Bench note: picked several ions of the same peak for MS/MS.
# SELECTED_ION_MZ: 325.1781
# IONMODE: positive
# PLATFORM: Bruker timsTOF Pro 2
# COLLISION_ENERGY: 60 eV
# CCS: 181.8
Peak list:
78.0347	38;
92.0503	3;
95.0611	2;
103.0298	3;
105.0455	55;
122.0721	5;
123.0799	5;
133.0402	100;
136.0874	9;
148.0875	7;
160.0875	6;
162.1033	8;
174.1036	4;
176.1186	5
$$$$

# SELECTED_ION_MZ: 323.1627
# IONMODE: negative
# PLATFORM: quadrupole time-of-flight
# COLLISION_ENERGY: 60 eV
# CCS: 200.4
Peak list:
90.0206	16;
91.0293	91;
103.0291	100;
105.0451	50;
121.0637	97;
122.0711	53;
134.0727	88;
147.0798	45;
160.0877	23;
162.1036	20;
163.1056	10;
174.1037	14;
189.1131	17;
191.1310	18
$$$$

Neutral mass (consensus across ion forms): 324.1708 from 325.1781 as [M+H]+, 324.1700 from 323.1627 as [M-H]-
Molecular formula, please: C17H20N6O
Main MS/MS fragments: from the [M-H]- precursor, 134.0727 C7H8N3-; 122.0711 C6H8N3-; 105.0451 C6H5N2-; 103.0291 C6H3N2-; 91.0293 C5H3N2-
Any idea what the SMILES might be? Cn1cc(C#N)cc1C(=O)N1CCCC(c2n[nH]c(C3CC3)n2)C1
